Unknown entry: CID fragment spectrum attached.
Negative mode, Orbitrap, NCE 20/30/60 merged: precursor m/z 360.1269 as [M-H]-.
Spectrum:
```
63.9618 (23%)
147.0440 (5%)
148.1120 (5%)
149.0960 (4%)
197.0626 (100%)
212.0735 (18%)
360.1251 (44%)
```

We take [M-H]-, so the intact neutral weighs 360.1269 + 1.0073 = 361.1342 Da.
Even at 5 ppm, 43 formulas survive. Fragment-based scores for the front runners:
C14H24ClN5O2S +0.7 ppm, 100%
C13H24N5O3PS +1.2 ppm, 100%
C19H23NO4S -1.7 ppm, 100%
C12H23N7O2S2 -3.6 ppm, 100%
While C19H23NO4S and C12H23N7O2S2 explain an equal share of the peaks, the assignment goes to C19H23NO4S (-1.7 ppm, RDBE 9).
Interpreting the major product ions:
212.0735 C10H14NO2S-, loss of C9H8O2
197.0626 C10H13O2S-, loss of C9H9NO2
147.0440 C9H7O2-, loss of C10H15NO2S
63.9618 O2S-, loss of C19H22NO2
Fragment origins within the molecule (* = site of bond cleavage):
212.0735 *NS(=O)(=O)c1ccc(C(C)(C)C)cc1
197.0626 *S(=O)(=O)c1ccc(C(C)(C)C)cc1
147.0440 *C(Cc1ccccc1)C(=O)O
The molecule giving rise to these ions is CC(C)(C)c1ccc(S(=O)(=O)NC(Cc2ccccc2)C(=O)O)cc1 (C19H23NO4S).
The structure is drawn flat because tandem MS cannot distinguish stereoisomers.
